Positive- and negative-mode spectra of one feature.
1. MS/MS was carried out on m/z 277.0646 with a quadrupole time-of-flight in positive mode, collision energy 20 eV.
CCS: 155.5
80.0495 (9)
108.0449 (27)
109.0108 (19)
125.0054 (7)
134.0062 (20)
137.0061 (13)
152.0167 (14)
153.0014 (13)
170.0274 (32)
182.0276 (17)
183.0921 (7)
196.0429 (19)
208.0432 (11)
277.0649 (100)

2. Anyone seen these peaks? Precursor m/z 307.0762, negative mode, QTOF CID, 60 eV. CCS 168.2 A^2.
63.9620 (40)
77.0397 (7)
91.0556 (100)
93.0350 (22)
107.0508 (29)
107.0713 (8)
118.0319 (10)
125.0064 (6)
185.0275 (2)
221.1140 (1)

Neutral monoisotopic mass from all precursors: 308.0835 from 277.0646 as [M+H-CH3OH]+, 308.0835 from 307.0762 as [M-H]-.
Formula	C14H16N2O4S
Fragments	from the [M-H]- precursor, 107.0508 C7H7O-; 93.0350 C6H5O-; 91.0556 C7H7-; 77.0397 C6H5-; 63.9620 O2S-
Smiles	COCc1ccccc1S(=O)(=O)Nc1nocc1C1CC1
